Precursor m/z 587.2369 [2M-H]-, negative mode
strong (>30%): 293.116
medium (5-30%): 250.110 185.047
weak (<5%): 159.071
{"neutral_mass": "294.1229", "formula": "C15H14N6O", "fragments": "293.116 C15H13N6O-; 185.047 C9H5N4O-", "smiles": "O=C(Nc1cccc(-c2nnc[nH]2)c1)c1n[nH]c2c1CCC2", "name": "N-[3-(4H-1,2,4-triazol-3-yl)phenyl]-1H,4H,5H,6H-cyclopenta[c]pyrazole-3-carboxamide", "instrument": "Bruker timsTOF Pro 2", "collision_energy": "40 eV", "ccs": "237.6"}
